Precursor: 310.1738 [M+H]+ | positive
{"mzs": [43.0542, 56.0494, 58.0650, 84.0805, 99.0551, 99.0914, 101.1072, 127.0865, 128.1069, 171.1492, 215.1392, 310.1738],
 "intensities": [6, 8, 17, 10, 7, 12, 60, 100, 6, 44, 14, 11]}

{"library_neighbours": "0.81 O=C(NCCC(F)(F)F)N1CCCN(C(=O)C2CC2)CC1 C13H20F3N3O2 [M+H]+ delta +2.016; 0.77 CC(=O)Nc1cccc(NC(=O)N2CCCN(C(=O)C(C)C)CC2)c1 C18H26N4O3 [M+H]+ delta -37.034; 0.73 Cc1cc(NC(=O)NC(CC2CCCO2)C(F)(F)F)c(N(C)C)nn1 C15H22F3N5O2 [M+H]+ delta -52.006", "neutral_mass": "309.1664", "formula": "C13H22F3N3O2", "name": "4-(2-methylpropanoyl)-N-(1,1,1-trifluoropropan-2-yl)-1,4-diazepane-1-carboxamide", "smiles": "C(C)(NC(=O)N1CCCN(C(=O)C(C)C)CC1)C(F)(F)F", "instrument": "Orbitrap ID-X, MSn scans merged into one pseudo-MS2", "collision_energy": "NCE 20/30/40/60 merged"}
